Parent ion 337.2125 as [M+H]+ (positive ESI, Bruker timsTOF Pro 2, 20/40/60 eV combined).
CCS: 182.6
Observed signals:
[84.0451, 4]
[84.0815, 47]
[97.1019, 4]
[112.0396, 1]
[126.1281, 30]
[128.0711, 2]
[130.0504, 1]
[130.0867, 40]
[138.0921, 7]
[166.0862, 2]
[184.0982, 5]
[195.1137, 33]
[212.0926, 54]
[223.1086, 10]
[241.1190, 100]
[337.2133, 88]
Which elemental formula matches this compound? C18H28N2O4. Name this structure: 1-(1-cycloheptyl-5-oxopyrrolidine-3-carbonyl)piperidine-2-carboxylic acid. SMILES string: O=C(O)C1CCCCN1C(=O)C1CC(=O)N(C2CCCCCC2)C1.
